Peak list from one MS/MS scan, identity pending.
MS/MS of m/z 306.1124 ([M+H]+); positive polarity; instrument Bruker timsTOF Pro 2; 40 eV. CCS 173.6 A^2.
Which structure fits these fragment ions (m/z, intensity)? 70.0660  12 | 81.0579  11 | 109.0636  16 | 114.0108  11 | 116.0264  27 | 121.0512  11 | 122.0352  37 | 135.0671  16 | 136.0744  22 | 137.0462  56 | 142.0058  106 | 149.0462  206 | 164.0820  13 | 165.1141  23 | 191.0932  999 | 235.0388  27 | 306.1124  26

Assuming [M+H]+, subtracting the adduct gives 306.1124 - 1.0073 = 305.1051 Da for the neutral.
47 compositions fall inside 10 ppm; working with C14H16ClN5O (+2.6 ppm; RDBE 9).
Identify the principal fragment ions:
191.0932 C9H11N4O+, loss of C5H6ClN
149.0462 C6H5N4O+, loss of C8H12ClN
142.0058 C6H5ClNO+, loss of C8H12N4
137.0462 C5H5N4O+, loss of C9H12ClN
122.0352 C5H4N3O+, loss of C9H13ClN2
Record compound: 4-chloro-1-methyl-N-[4-(pyrrolidin-1-yl)pyrimidin-5-yl]-1H-pyrrole-2-carboxamide [C14H16ClN5O] Cn1cc(Cl)cc1C(=O)Nc1cncnc1N1CCCC1
